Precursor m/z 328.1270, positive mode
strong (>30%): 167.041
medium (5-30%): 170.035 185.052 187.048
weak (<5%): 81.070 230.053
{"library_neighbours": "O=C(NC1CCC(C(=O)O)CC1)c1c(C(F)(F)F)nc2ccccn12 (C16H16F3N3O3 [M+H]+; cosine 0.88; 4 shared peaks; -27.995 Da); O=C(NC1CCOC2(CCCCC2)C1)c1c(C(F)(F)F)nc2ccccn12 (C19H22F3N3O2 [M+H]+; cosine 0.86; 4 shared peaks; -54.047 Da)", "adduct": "[M+H]+", "candidate_formulas": "C15H16F3N3O2 (+0.8 ppm), C13H21N5OS2 (+3.0 ppm), C11H23FN3O3PS (+4.7 ppm); 30 CHNOPSFCl formulas within 5 ppm", "formula": "C15H16F3N3O2", "precursor_ion": "C15H17F3N3O2+", "groups": "amide; alcohol; pyridine; imidazole; trifluoromethyl", "smiles": "O=C(NC1CCC(O)CC1)c1c(C(F)(F)F)nc2ccccn12", "instrument": "Orbitrap ID-X", "collision_energy": "NCE 60%"}
